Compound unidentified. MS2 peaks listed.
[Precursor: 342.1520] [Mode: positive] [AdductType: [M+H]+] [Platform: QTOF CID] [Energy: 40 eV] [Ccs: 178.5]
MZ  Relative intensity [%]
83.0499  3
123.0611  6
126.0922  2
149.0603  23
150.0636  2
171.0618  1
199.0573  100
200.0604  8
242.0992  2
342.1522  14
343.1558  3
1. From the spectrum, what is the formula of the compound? C17H21F2NO4
2. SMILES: Cc1cc(C(=O)N2CCOCC23CCOC3)cc(C)c1OC(F)F
